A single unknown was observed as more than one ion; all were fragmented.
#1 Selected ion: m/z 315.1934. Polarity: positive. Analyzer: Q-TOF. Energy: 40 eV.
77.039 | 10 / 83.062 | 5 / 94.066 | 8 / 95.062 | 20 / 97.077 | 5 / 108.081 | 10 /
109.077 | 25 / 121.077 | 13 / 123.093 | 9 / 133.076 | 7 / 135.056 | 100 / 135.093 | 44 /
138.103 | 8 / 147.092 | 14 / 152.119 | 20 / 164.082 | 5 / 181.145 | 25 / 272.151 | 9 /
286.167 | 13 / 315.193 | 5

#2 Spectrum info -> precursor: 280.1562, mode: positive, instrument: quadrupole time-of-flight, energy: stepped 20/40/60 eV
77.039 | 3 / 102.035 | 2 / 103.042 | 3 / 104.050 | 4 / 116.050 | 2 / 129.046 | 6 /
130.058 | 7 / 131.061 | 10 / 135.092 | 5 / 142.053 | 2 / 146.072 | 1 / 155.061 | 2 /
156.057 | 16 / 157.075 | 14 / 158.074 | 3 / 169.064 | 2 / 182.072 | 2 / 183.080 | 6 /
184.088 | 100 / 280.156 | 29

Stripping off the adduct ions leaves 297.1596 from 315.1934 as [M+NH4]+, 297.1595 from 280.1562 as [M+H-H2O]+.
Formula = C16H19N5O
Fragments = from the [M+H-H2O]+ precursor, 184.088 C11H10N3+; 183.080 C11H9N3+; 156.057 C9H6N3+; 135.092 C8H11N2+; 131.061 C8H7N2+
Smiles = CN1CCC(CNC(=O)c2cnccn2)C1c1cccnc1
